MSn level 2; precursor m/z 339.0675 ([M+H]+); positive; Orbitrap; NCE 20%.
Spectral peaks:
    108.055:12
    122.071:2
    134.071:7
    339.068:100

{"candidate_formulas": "C14H15ClN4O2S (-0.6 ppm), C12H11FN6O3S (+1.4 ppm), C9H16Cl2N8S (+1.9 ppm), C10H21F2O4PS2 (+4.5 ppm); 62 CHNOPSFCl formulas within 5 ppm", "formula": "C14H15ClN4O2S", "groups": "sulfonamide, benzene ring, aryl chloride", "smiles": "Cc1ccc(S(=O)(=O)NC2CN(c3cnccn3)C2)cc1Cl"}
